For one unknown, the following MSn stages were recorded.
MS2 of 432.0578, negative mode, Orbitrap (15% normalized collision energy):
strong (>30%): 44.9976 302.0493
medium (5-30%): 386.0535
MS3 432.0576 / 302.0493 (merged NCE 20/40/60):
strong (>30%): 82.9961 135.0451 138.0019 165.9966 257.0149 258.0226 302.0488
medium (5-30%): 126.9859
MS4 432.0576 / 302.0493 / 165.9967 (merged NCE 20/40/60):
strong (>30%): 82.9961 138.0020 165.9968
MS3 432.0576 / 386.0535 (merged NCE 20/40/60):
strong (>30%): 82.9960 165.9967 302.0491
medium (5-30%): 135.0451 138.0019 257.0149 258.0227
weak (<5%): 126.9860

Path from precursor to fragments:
C20H18NO6S2-, minus C5H6O2S gives C15H12NO4S-, minus C8H8O2 gives C7H4NO2S-
C20H18NO6S2-, minus CH2O2 gives C19H16NO4S2-
What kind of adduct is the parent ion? [M+HCOO]-. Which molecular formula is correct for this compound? C19H17NO4S2. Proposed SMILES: O=C(NCC(O)(c1ccsc1)c1cccs1)c1cccc2c1OCCO2.
